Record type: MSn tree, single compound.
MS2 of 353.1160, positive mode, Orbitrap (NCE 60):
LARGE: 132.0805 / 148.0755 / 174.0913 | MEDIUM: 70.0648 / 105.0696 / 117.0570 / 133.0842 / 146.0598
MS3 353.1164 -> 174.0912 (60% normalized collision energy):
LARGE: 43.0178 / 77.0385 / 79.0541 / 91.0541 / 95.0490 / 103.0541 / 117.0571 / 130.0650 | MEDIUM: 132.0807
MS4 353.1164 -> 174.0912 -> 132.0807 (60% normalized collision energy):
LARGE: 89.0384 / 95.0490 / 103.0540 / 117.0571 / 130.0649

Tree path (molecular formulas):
C16H21N2O5S+ -(C5H9NO4S)-> C11H12NO+ -(C2H2O)-> C9H10N+
Q: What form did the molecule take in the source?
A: [M+H]+
Q: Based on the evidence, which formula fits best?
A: C16H20N2O5S
Q: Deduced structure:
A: C1Cc2cc(S(=O)(=O)N(CC=C)CC(=O)O)ccc2N(C(C)=O)C1
